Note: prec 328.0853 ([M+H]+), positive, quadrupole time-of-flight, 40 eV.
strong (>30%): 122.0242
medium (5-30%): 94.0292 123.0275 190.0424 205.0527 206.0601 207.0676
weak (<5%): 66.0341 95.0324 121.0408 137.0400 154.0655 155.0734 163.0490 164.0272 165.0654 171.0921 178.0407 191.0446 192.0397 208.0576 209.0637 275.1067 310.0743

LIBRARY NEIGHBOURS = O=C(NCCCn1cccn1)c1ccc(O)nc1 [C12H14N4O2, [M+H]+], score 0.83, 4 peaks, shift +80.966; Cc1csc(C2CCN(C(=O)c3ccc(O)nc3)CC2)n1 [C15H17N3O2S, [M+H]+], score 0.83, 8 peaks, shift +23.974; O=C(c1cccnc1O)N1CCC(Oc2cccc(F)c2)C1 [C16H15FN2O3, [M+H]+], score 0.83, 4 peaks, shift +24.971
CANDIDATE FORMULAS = C17H14ClN3O2 (+1.7 ppm), C12H14FN5O3S (-6.5 ppm), C18H9N5O2 (+7.3 ppm), C10H18F5NOS2 (+9.3 ppm); 73 CHNOPSFCl formulas within 10 ppm
FORMULA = C17H14ClN3O2
SMILES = O=C(c1cccnc1O)N1CCn2c(cc3ccc(Cl)cc32)C1
